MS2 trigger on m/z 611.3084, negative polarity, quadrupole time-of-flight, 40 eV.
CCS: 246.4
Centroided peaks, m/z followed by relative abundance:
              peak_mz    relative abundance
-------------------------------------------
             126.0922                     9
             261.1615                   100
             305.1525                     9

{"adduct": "[2M-H]-", "formula": "C16H22N2O4", "groups": "carboxylic acid; amide; methoxy; aniline nitrogen; benzene ring; piperidine", "smiles": "COc1ccccc1N1CCC(NC(=O)C(C)C(=O)O)CC1"}
